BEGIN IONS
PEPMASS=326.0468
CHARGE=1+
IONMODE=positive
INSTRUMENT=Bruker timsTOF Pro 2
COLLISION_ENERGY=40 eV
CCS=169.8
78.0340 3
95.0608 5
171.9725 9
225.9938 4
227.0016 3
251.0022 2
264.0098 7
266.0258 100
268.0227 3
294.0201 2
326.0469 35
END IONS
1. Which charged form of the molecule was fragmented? [M+H]+
2. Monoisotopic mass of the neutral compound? 325.0385
3. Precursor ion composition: C14H14Cl2N3O2+
4. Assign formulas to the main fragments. 266.0258 C12H10Cl2N3+; 264.0098 C12H8Cl2N3+; 225.9938 C9H6Cl2N3+
5. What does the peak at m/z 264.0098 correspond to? C12H8Cl2N3+
6. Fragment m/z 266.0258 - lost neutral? C2H4O2
7. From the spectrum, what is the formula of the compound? C14H13Cl2N3O2
8. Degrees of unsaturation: 9
9. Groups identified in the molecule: ester, methoxy, benzene ring, aryl chloride
10. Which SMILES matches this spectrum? COC(=O)C1CCn2c(nnc2-c2cc(Cl)ccc2Cl)C1
